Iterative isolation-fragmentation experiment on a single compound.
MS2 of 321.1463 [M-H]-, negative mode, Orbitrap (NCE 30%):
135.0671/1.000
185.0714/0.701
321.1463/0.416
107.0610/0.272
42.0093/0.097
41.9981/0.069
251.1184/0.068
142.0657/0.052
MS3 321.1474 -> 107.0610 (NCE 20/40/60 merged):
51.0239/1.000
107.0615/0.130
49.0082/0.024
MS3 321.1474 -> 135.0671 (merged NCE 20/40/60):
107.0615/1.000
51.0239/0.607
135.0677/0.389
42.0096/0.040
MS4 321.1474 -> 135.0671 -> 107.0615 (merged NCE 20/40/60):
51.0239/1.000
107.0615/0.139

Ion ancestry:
C17H17N6O- -(C11H10N2O)-> C6H7N4- -(N2)-> C6H7N2-
{"formula": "C17H18N6O", "smiles": "Cc1ccnc2ccc(C(=O)NC3(c4nn[nH]n4)CCCC3)cc12"}
